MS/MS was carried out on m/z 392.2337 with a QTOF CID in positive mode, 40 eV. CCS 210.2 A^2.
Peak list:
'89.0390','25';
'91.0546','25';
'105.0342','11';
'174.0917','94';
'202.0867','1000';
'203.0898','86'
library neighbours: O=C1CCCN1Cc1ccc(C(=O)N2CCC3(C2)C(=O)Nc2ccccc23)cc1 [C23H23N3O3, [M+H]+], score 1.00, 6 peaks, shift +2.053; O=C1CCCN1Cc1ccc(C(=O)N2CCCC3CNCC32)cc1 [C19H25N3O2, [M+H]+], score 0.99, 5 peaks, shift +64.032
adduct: [M+H]+
neutral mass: 391.2260
formula: C24H29N3O2
fragments: 202.0867 C12H12NO2+; 174.0917 C11H12NO+
diagnostic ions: 91.0546 = benzyl/tropylium
groups: amide, lactam, aniline nitrogen, benzene ring, piperazine
smiles: c1cc(CN2CCCC2=O)ccc1C(=O)N1CCN(c2cc(C)ccc2C)CC1
